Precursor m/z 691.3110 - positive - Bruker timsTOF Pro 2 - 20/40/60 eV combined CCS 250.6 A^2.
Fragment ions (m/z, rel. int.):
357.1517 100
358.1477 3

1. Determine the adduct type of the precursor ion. [2M+Na]+
2. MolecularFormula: C14H21F3N4O2
3. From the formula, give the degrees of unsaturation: 5
